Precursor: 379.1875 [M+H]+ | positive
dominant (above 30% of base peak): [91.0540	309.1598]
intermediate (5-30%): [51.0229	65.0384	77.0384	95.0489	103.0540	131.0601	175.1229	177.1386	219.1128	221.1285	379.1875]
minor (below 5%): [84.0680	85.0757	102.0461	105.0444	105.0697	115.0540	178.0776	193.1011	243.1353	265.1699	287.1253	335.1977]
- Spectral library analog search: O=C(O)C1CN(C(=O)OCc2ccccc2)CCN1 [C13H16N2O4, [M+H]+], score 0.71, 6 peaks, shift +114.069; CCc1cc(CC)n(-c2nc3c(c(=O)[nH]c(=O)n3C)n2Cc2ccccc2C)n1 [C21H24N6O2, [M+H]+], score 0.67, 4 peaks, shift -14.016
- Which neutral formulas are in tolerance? C20H22N6O2 (-0.5 ppm), C17H23FN6O3 (-3.6 ppm), C25H27FS (-4.0 ppm), C28H23F (+4.9 ppm), C18H27N4O3P (-4.9 ppm); 42 CHNOPSFCl formulas within 5 ppm
- Suggest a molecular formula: C20H22N6O2
- Assign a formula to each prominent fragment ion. 309.1598 C19H21N2O2+, 221.1285 C12H17N2O2+, 219.1128 C12H15N2O2+, 103.0540 C8H7+, 91.0540 C7H7+
- Which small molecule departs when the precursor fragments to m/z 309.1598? CH2N4
- What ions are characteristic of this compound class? 91.0540 = benzyl/tropylium; 77.0384 = phenyl
- SMILES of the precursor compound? c1ccccc1C(c1nn[nH]n1)N1CCN(C(=O)OCc2ccccc2)CC1
- Identify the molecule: Benzyl 4-(phenyl(1H-tetrazol-5-yl)methyl)piperazine-1-carboxylate
- Instrument: Orbitrap ID-X, MSn scans merged into one pseudo-MS2
- Which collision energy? merged NCE 15/20/40/60
